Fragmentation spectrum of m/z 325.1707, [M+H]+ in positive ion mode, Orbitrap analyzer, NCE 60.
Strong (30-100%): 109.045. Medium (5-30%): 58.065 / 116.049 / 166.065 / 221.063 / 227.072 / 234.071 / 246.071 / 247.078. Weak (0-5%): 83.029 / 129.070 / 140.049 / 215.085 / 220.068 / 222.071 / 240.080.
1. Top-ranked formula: C20H21FN2O
2. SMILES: CN(C)CCCC1(c2ccc(F)cc2)OCc2cc(C#N)ccc21
3. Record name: Escitalopram
